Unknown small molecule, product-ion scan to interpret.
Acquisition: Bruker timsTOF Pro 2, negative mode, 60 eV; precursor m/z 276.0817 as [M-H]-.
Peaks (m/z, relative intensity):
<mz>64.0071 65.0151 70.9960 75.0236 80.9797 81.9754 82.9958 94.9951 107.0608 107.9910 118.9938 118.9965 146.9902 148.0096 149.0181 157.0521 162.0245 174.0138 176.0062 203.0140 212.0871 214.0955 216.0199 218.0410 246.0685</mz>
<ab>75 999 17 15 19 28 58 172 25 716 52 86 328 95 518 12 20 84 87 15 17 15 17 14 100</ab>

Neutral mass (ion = [M-H]-): 276.0817 + 1.0073 = 277.0890 Da.
At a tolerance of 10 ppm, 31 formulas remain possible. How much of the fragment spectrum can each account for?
C7H14F3N3O5 +1.5 ppm, 91%
C13H15N3O2S +1.7 ppm, 98%
C8H16ClN7S +4.8 ppm, 94%
C10H13F2N3O4 +5.6 ppm, 92%
m/z 246.0685 -> C12H12N3OS- (from C13H15N3O2S); no match within C8H16ClN7S.
Fragment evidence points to C13H15N3O2S; deviation +1.7 ppm, 8 rings plus double bonds.
Proposed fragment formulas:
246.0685 C12H12N3OS-, loss of formaldehyde (CH2O)
176.0062 C8H4N2OS-, loss of C5H10NO
174.0138 C8H4N3S-, loss of C5H10O2
149.0181 C7H5N2S-, loss of C6H9NO2
148.0096 C7H4N2S-, loss of C6H10NO2
82.9958 C4H3S-, loss of C9H11N3O2
65.0151 C3HN2-, loss of C10H13NO2S
64.0071 C3N2-, loss of C10H14NO2S
Annotated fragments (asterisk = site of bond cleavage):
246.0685 *C1CCCN1C(=O)c1cc(-c2cccs2)n[nH]1
176.0062 *C(=O)c1cc(-c2cccs2)n[nH]1
149.0181 *c1cc(-c2cccs2)n[nH]1
148.0096 *c1cc(-c2cccs2)n[nH]1
Annotated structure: {1-[3-(thiophen-2-yl)-1H-pyrazole-5-carbonyl]pyrrolidin-2-yl}methanol (C13H15N3O2S), O=C(c1cc(-c2cccs2)n[nH]1)N1CCCC1CO
